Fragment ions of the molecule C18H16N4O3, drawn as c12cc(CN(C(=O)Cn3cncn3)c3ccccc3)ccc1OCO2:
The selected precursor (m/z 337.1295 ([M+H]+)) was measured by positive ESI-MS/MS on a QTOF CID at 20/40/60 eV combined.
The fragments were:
Big peaks (> 30 %): 135.044,337.130. Mid-size peaks (5–30 %): 77.039,105.034,106.065. Small peaks (≤ 5 %): 79.054,82.040,83.048,118.065,215.093.
Collision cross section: 185.1
